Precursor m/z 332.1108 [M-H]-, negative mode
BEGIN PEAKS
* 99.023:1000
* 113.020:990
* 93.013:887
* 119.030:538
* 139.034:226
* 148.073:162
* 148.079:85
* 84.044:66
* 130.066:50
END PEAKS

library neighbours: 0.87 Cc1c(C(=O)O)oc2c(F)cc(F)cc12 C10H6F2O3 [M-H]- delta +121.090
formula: C18H17F2NO3
fragments: 130.066 C9H8N-, 119.030 C8H4F-, 113.020 C6H3F2-, 99.023 C8H3-, 93.013 C6H2F-, 84.044 C4H6NO-
smiles: CC(NC(=O)CCc1ccc(C(=O)O)cc1)c1ccc(F)c(F)c1
name: 4-(2-{[1-(3,4-difluorophenyl)ethyl]carbamoyl}ethyl)benzoic acid
instrument: Bruker timsTOF Pro 2
collision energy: 60 eV
ccs: 188.4
